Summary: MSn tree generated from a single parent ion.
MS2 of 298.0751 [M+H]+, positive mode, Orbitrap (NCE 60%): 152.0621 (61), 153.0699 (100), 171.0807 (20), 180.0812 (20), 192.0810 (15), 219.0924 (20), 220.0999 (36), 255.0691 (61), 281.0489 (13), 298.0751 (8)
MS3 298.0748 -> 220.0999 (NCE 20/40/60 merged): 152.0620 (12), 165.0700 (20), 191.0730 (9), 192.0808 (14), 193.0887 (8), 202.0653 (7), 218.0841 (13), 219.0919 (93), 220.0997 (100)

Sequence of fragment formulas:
C16H13ClN3O+ -(CHClNO)-> C15H12N2+
Q: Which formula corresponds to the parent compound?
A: C16H12ClN3O
Q: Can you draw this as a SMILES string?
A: Nc1nc(=O)n(-c2cccc(-c3ccccc3)c2)cc1Cl
